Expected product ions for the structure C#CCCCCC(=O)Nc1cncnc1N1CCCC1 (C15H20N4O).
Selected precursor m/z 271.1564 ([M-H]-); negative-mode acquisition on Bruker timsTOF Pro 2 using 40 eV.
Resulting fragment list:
**big peaks [30-100%]** 94.0413 109.0517 119.0369 135.0675 163.0988
**mid-size peaks [5-30%]** 133.0519 161.0825 203.0927
CCS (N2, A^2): 171.0
